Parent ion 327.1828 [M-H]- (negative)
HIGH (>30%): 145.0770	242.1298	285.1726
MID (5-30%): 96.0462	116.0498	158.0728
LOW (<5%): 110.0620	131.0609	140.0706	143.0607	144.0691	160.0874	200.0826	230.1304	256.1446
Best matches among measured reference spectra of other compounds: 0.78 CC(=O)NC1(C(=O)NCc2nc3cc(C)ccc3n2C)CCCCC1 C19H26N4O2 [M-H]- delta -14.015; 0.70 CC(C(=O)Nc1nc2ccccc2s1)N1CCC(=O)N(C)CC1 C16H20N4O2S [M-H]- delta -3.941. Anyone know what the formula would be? C18H24N4O2. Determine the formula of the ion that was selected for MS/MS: C18H23N4O2-. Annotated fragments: 285.1726 C16H21N4O-; 242.1298 C14H16N3O-; 158.0728 C9H8N3-; 145.0770 C9H9N2-; 116.0498 C8H6N-; 96.0462 C5H6NO-. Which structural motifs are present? amide, benzene ring, pyrrolidine, imidazole. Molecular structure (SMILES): CC(=O)N1CCC(C)(C(=O)NCc2nc3cccc(C)c3n2C)C1. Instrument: Bruker timsTOF Pro 2. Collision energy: 40 eV. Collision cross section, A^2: 185.3.
